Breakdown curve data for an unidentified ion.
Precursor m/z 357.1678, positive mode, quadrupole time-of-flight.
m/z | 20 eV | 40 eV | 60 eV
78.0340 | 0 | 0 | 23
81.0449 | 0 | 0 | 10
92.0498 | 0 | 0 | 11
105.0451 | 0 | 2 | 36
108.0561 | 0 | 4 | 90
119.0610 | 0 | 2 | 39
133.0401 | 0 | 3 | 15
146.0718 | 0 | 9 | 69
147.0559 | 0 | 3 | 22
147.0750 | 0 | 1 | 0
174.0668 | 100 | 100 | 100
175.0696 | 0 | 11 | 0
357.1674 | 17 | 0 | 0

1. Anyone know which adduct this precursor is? [M+H]+
2. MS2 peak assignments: 174.0668 C9H8N3O+, 147.0559 C8H7N2O+, 146.0718 C8H8N3+, 133.0401 C7H5N2O+, 119.0610 C7H7N2+, 108.0561 C5H6N3+, 105.0451 C6H5N2+, 81.0449 C4H5N2+
3. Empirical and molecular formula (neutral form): C17H20N6O3
4. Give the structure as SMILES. Cc1cc2ncc(C(=O)N3CC(C)OC(c4nc(C)no4)C3)c(C)n2n1
